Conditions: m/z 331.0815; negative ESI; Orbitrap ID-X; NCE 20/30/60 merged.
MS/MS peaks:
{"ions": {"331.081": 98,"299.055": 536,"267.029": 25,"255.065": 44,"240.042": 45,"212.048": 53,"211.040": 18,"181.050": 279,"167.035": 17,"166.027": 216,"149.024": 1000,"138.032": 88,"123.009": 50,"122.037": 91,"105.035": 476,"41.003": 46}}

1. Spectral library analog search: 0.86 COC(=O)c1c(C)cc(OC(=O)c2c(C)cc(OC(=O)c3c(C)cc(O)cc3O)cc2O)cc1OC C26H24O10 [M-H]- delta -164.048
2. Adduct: [M-H]-
3. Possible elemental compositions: C14H8N10O (+1.6 ppm), C10H13FN6O6 (+2.2 ppm), C17H16O7 (-2.5 ppm); 43 CHNOPSFCl formulas within 5 ppm
4. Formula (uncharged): C17H16O7
5. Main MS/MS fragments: 299.055 C16H11O6-; 149.024 C8H5O3-; 105.035 C7H5O-
6. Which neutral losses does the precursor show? CH4O (methanol) to 299.055
7. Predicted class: Benzene and substituted derivatives / Benzophenones
8. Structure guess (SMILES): COC(=O)c1cc(O)cc(OC)c1C(=O)c1c(O)cc(C)cc1O
9. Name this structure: Sulochrin
10. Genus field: Aspergillus
